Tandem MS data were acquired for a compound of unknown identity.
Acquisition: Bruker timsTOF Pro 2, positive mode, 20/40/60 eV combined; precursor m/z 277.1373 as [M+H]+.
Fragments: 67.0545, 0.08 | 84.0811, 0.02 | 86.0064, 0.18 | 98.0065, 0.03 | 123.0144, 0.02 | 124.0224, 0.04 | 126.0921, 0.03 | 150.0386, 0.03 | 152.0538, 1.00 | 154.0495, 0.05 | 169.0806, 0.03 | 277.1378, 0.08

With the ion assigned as [M+H]+, the free molecule has mass 277.1373 - 1.0073 = 276.1300.
Formula: C15H20N2OS, +1.4 ppm, RDBE 7 (one of 22 candidates at 10 ppm).
Reading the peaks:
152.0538 C8H10NS+, loss of C7H11NO
124.0224 C6H6NS+, loss of C9H15NO
98.0065 C4H4NS+, loss of C11H17NO
86.0064 C3H4NS+, loss of C12H17NO
67.0545 C5H7+, loss of C10H14N2OS
Note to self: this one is O=C(CC1C=CCC1)NC1(c2nccs2)CCCC1, C15H20N2OS.
